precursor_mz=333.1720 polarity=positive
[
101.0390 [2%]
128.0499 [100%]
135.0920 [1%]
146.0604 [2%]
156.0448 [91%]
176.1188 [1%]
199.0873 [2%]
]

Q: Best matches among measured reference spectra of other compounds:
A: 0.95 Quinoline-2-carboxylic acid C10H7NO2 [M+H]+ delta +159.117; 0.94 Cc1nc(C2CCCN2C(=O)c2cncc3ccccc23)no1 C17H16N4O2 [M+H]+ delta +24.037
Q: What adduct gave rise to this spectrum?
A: [M+H]+
Q: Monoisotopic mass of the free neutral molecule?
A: 332.1637
Q: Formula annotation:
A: C20H20N4O
Q: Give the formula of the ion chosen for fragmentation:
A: C20H21N4O+
Q: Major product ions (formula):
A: 156.0448 C10H6NO+; 128.0499 C9H6N+
Q: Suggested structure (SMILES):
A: n1cc(C(=O)N2CCN(c3cc(C)ccn3)CC2)c2ccccc2c1
Q: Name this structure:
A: 4-[4-(4-methylpyridin-2-yl)piperazine-1-carbonyl]isoquinoline
Q: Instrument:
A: Bruker timsTOF Pro 2
Q: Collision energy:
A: 40 eV
Q: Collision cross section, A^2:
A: 179.1
